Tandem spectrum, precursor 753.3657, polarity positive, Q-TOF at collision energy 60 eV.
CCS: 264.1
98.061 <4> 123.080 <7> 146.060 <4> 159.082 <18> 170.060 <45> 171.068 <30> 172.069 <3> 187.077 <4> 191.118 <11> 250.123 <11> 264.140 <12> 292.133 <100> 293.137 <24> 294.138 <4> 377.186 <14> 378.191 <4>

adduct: [2M+H]+
formula: C23H24N2O3
smiles: Cc1ccc2c(CC(=O)Nc3cccc(CN4CCCC4=O)c3)coc2c1C
